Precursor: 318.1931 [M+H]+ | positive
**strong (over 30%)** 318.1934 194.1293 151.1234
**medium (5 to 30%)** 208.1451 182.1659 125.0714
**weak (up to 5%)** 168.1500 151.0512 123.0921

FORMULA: C16H23N5O2
PRECURSOR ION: C16H24N5O2+
FRAGMENTS: 194.1293 C10H16N3O+, 168.1500 C9H18N3+, 151.1234 C9H15N2+, 125.0714 C6H9N2O+
SMILES: COc1ncccc1NC(=O)NC(C)Cc1c(C)nn(C)c1C
INSTRUMENT: Bruker timsTOF Pro 2
COLLISION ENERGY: 20 eV
CCS: 173.4
